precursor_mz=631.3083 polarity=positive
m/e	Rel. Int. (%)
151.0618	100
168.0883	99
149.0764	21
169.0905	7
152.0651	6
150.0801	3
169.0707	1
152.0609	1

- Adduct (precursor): [2M+H]+
- What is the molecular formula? C16H18FN5O
- What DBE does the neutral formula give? 10
- Annotation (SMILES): O=C(NC1CCCc2ccc(F)cc21)c1nc2n(n1)CCCN2
- Chemical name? N-[(1R)-7-fluoro-1,2,3,4-tetrahydronaphthalen-1-yl]-4H,5H,6H,7H-[1,2,4]triazolo[1,5-a]pyrimidine-2-carboxamide
- Which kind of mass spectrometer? Bruker timsTOF Pro 2
- CE: 60 eV
- CCS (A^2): 263.6
